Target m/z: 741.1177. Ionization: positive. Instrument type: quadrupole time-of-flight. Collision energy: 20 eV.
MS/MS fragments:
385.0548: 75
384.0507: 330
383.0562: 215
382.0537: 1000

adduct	[2M+Na]+
formula	C18H12ClF2N3O
